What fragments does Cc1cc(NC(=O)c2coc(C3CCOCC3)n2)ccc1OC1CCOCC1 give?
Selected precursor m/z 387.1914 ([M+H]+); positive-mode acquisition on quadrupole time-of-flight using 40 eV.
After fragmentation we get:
+++, >30%	180.0663 [C9H10NO3+],285.1244 [C16H17N2O3+]
++, 5-30%	150.0555 [C8H8NO2+],152.0715 [C8H10NO2+],162.0557 [C9H8NO2+],198.0765,303.1343 [C16H19N2O4+],369.1816 [C21H25N2O4+]
Collision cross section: 208.0
